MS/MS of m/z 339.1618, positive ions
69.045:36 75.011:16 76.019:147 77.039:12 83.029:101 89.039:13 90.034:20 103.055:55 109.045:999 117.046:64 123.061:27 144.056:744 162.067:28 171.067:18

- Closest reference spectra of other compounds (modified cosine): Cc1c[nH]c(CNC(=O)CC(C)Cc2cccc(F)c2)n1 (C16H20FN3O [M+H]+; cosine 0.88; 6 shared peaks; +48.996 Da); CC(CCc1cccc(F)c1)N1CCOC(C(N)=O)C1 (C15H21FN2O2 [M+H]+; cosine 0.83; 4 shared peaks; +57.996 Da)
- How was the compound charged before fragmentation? [M+H]+
- Neutral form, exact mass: 338.1543
- What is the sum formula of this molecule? C19H19FN4O
- Assigned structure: CC(C)(CNC(=O)c1cc(-n2cccn2)ccn1)c1ccc(F)cc1
- Instrument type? Bruker timsTOF Pro 2
- Collision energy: 60 eV
- Collision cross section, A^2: 178.7
